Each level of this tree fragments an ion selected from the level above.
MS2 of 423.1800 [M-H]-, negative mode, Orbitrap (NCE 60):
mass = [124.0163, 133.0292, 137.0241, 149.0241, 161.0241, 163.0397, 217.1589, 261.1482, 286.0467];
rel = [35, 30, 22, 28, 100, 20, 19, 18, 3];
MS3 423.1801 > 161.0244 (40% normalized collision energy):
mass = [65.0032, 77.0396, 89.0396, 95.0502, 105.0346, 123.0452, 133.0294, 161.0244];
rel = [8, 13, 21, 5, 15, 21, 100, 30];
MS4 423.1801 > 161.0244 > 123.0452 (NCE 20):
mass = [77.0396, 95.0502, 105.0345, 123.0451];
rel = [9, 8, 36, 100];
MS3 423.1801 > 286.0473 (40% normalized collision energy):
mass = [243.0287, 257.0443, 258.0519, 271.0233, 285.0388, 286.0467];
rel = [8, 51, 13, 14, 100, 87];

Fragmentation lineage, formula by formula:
C25H27O6- -(C16H22O3)-> C9H5O3-
C25H27O6- -(C10H17)-> C15H10O6-
1. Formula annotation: C25H28O6
2. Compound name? Orientanol E
3. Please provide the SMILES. CC(C)=CCc1c(O)c(CC=C(C)C)c2c(c1O)C(=O)C(c1ccc(O)cc1O)CO2
4. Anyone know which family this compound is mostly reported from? Fabaceae
